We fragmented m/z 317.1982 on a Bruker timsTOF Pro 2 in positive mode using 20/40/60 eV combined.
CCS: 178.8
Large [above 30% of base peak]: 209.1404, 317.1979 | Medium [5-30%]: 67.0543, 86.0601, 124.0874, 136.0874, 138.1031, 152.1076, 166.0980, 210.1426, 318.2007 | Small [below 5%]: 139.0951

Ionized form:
[M+H]+
Report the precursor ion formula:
C17H25N4O2+
What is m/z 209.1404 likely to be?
C10H17N4O+
Neutral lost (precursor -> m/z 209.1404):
C7H8O
What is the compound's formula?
C17H24N4O2
RDB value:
8
What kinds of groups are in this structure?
amide, aniline nitrogen, morpholine, pyrimidine
Can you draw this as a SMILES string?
CN(C)c1nccc(C2CN(C(=O)CC3C=CCC3)CCO2)n1
